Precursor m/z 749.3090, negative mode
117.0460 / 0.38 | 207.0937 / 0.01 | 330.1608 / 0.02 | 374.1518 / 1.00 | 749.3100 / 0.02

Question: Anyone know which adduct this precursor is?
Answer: [2M-H]-
Question: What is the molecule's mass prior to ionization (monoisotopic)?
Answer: 375.1583
Question: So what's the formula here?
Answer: C22H21N3O3
Question: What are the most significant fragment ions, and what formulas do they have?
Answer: 374.1518 C22H20N3O3-; 117.0460 C7H5N2-
Question: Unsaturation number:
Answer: 14
Question: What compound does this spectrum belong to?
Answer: 3-[({3-[(1H-1,3-benzodiazol-1-yl)methyl]phenyl}methyl)carbamoyl]bicyclo[1.1.1]pentane-1-carboxylic acid
Question: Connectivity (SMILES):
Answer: O=C(O)C12CC(C(=O)NCc3cccc(Cn4cnc5ccccc54)c3)(C1)C2
Question: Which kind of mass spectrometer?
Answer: Bruker timsTOF Pro 2
Question: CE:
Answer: stepped 20/40/60 eV
Question: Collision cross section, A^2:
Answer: 281.1
